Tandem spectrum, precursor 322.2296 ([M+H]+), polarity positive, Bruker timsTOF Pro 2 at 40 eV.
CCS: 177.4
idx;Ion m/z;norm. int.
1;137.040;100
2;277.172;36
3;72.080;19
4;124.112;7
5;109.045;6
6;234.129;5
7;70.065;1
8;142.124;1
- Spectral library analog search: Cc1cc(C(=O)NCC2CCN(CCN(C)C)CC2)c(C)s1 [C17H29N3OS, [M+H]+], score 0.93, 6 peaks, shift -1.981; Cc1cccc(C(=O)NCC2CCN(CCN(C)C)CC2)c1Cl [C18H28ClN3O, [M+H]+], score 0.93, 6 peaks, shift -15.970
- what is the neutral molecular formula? C18H28FN3O
- Main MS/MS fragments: 277.172 C16H22FN2O+; 234.129 C14H17FNO+; 137.040 C8H6FO+; 124.112 C8H14N+; 109.045 C7H6F+; 72.080 C4H10N+
- Characteristic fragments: 109.045 = fluorobenzyl
- Structure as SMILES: C1CC(CNC(=O)c2ccc(F)cc2C)CCN1CCN(C)C
